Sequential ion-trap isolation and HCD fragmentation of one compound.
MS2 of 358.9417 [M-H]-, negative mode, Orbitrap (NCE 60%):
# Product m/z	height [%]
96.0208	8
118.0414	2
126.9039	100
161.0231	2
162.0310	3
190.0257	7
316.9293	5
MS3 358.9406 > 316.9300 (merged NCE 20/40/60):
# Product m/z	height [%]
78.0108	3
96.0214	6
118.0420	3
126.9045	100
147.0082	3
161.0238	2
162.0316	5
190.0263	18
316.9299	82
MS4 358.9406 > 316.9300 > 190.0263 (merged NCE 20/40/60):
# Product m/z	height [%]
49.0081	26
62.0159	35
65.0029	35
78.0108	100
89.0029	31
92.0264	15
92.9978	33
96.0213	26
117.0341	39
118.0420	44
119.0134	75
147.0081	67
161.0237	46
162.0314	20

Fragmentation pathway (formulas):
C12H8IO5- -(C2H2O)-> C10H6IO4- -(I)-> C10H6O4-
- What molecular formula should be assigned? C12H9IO5
- Structure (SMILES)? O=C(C)Oc1cc(O)c(I)c2oc(C)cc(=O)c12
